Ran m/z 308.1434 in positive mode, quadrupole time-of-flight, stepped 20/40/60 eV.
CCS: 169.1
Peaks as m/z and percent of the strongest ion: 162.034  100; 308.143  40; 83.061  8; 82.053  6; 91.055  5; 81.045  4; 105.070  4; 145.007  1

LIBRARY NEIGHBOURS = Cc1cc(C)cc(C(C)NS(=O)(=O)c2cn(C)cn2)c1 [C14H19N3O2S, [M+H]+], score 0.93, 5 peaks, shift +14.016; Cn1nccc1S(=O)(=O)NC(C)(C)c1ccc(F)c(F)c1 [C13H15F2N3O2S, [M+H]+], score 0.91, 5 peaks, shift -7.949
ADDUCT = [M+H]+
NEUTRAL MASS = 307.1354
CANDIDATE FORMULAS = C9H20F3N3O5 (+2.0 ppm), C15H21N3O2S (+2.2 ppm), C13H26NO3PS (-3.2 ppm); 30 CHNOPSFCl formulas within 10 ppm
FORMULA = C15H21N3O2S
GROUPS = sulfonamide; benzene ring; imidazole
SMILES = Cn1cnc(S(=O)(=O)NC(c2ccccc2)C(C)(C)C)c1
